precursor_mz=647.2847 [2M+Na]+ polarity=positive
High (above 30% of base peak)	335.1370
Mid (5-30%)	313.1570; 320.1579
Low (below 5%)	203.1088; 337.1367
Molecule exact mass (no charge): 312.1474. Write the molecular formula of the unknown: C18H20N2O3. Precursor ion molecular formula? C36H40N4NaO6+. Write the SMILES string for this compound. O=C(NC1(c2ccc3c(c2)OCCO3)CCCC1)c1ccc[nH]1. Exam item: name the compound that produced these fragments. N-[1-(2,3-dihydro-1,4-benzodioxin-6-yl)cyclopentyl]-1H-pyrrole-2-carboxamide. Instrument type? Bruker timsTOF Pro 2. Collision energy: 20 eV. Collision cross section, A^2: 287.4.
